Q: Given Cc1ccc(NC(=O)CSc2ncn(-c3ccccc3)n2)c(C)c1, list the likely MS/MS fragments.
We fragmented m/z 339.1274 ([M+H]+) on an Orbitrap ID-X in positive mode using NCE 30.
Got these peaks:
mz_values: [122.0963,163.0324,178.0434,190.0433,208.0540,218.0383,218.0754,321.1168]
intensity_values: [3,10,8,100,30,56,4,6]
ion: ["C8H12N+",null,"C8H8N3S+","C9H8N3S+",null,"C10H8N3OS+",null,"C18H17N4S+"]
